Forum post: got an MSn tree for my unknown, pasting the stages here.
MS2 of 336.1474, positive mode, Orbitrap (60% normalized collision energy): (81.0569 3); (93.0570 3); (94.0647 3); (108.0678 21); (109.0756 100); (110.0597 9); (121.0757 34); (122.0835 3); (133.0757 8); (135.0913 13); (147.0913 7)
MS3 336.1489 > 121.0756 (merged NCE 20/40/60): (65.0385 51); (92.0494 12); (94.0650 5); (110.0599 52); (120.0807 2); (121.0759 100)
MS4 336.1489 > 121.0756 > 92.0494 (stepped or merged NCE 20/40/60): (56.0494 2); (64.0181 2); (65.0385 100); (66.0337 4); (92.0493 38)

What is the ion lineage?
C15H22N5O2S+ -(C8H13N3O2S)-> C7H9N2+ -(CH3N)-> C6H6N+
Selected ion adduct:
[M+H]+
Which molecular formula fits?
C15H21N5O2S
Assigned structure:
Cc1ccnc(N2CCN(S(=O)(=O)c3c(C)cnn3C)CC2)c1
